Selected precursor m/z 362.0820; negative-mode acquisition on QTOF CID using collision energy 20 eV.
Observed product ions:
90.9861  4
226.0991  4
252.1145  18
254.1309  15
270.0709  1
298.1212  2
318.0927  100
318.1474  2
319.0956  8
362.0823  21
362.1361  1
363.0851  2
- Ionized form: [M-H]-
- Computed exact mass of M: 363.0889
- Give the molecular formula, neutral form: C16H17N3O5S
- Fragmentation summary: 318.0927 C15H16N3O3S-, 254.1309 C15H16N3O-, 252.1145 C15H14N3O-
- From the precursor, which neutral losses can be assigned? CO2 (carbon dioxide) to 318.0927
- Compound: 1-(3-{[(1,1-dioxo-1lambda6-thiolan-3-yl)formamido]methyl}phenyl)-1H-pyrazole-3-carboxylic acid
- Structure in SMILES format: c1(CNC(=O)C2CCS(=O)(=O)C2)cccc(-n2ccc(C(=O)O)n2)c1
